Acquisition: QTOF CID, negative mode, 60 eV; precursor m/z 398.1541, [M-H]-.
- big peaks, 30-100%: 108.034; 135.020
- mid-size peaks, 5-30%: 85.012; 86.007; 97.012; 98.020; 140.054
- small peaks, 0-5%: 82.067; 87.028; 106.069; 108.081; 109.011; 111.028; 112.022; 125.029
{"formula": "C21H25N3O3S", "name": "9-oxo-N-[6-(2-phenylethoxy)pyridin-3-yl]-9lambda4-thia-3-azabicyclo[4.2.1]nonane-3-carboxamide", "smiles": "O=C(Nc1ccc(OCCc2ccccc2)nc1)N1CCC2CCC(C1)S2=O"}
